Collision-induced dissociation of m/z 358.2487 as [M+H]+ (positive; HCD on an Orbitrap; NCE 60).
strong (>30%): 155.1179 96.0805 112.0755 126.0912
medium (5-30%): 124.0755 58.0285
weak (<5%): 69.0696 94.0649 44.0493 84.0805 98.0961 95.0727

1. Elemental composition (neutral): C21H31N3O2
2. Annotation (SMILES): CNC(=O)C1CCN(CC(=O)N2CCC(Cc3ccccc3)CC2)CC1
